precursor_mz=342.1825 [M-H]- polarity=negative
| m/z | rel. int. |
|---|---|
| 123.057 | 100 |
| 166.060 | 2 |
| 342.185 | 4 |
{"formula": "C19H25N3O3", "smiles": "Cc1n[nH]c(=O)c(C(=O)NCCc2ccc(OCC(C)C)cc2)c1C", "name": "5,6-dimethyl-N-{2-[4-(2-methylpropoxy)phenyl]ethyl}-3-oxo-2,3-dihydropyridazine-4-carboxamide", "instrument": "Bruker timsTOF Pro 2", "collision_energy": "40 eV", "ccs": "187.7"}
